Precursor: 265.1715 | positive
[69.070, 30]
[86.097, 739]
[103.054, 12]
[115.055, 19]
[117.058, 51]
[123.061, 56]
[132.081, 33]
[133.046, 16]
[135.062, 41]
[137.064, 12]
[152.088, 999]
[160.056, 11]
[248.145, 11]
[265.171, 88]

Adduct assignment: [M+H]+. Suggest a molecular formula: C15H21FN2O. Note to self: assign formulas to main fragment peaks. 152.088 C9H11FN+; 123.061 C8H8F+; 86.097 C5H12N+. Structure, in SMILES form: C(CCC)C(N)C(=O)N1CCc2c(F)cccc2C1. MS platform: Bruker timsTOF Pro 2. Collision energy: stepped 20/40/60 eV. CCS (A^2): 164.0.
